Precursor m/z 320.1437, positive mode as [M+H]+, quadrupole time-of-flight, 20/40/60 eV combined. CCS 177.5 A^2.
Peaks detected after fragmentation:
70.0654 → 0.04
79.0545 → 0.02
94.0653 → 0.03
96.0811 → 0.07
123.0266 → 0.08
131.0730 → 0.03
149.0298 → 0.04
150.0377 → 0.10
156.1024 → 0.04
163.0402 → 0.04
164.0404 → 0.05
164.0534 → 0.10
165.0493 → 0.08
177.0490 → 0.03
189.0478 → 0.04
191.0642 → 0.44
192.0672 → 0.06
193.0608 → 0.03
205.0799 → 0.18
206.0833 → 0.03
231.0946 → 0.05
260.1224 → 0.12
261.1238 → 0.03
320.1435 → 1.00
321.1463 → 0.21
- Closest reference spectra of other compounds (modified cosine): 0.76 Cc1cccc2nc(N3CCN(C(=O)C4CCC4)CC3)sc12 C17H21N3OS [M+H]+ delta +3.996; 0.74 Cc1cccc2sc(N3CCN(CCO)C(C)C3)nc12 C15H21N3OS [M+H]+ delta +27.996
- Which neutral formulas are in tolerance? C24H17N (+1.0 ppm), C16H21N3O2S (+3.1 ppm), C13H20ClF2N5 (-3.5 ppm), C12H21N3O7 (-4.8 ppm), C10H21ClF3N5O (-7.0 ppm); 43 CHNOPSFCl formulas within 10 ppm
- Deduce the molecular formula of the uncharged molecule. C16H21N3O2S
- SMILES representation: Cc1cccc2nc(N3CCN(CCC(=O)O)CC3C)sc12
